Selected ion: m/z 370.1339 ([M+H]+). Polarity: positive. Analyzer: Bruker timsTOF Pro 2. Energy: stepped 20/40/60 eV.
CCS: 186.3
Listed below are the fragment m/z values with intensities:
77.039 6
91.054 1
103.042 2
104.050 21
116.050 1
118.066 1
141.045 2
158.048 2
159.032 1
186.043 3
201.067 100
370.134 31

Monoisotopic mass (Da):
369.1259
Precursor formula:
C18H20N5O2S+
Peak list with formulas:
201.067 C11H9N2O2+, 77.039 C6H5+
Ion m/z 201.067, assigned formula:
C11H9N2O2+
To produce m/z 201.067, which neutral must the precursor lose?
C7H11N3S
Which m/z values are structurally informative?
77.039 = phenyl
Empirical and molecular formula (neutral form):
C18H19N5O2S
Equivalents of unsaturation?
12
Can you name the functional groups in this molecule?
amide, methoxy, aniline nitrogen, benzene ring, piperazine, pyrazole, thiazole
SMILES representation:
COc1cn(-c2ccccc2)nc1C(=O)N1CCN(c2nccs2)CC1
